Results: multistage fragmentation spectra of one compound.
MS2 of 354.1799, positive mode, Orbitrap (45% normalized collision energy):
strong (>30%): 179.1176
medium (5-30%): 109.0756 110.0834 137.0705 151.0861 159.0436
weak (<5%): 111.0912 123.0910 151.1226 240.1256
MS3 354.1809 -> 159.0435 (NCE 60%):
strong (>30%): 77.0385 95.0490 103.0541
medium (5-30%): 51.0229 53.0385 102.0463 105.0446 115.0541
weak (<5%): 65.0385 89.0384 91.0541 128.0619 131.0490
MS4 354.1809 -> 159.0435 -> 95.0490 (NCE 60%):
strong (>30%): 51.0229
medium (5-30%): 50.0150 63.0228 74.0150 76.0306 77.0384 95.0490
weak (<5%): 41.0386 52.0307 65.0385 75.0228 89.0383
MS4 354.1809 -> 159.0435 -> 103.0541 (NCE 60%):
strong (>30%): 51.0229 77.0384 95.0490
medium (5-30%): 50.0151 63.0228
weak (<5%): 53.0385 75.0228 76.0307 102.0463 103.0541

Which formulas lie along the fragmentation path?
C20H24N3O3+ -(C10H17N3O)-> C10H7O2+ -(C2O2)-> C8H7+
Q: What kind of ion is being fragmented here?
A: [M+H]+
Q: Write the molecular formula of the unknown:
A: C20H23N3O3
Q: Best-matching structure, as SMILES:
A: CCn1ccnc1C1OCCCC1NC(=O)c1oc2ccccc2c1C
